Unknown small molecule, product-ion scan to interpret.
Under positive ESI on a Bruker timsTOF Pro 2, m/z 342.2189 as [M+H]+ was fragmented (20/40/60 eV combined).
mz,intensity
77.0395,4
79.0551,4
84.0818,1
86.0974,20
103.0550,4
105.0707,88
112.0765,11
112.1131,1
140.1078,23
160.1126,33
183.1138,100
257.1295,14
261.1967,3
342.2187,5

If [M+H]+ is correct, the neutral compound is 342.2189 - 1.0073 = 341.2116 Da.
Tolerance 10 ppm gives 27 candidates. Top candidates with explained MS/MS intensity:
C17H28FN3O3 +0.5 ppm, 95%
C20H27N3O2 +3.8 ppm, 100%
C13H24FN9O +8.3 ppm, 100%
Coverage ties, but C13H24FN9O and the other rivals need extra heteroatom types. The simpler C20H27N3O2 is right (+3.8 ppm; RDBE 9).
Observed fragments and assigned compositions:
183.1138 C9H15N2O2+, loss of C11H13N
160.1126 C11H14N+, loss of C9H14N2O2
140.1078 C8H14NO+, loss of C12H14N2O
105.0707 C8H9+, loss of C12H19N3O2
86.0974 C5H12N+, loss of C15H16N2O2
Substructure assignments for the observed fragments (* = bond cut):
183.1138 *C(=O)NCCC(=O)N1CCCCC1
160.1126 *N(CC#C)Cc1ccc(C)cc1
140.1078 *CCC(=O)N1CCCCC1
105.0707 *Cc1ccc(C)cc1
Best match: C#CCN(Cc1ccc(C)cc1)C(=O)NCCC(=O)N1CCCCC1 [C20H27N3O2]
Alternative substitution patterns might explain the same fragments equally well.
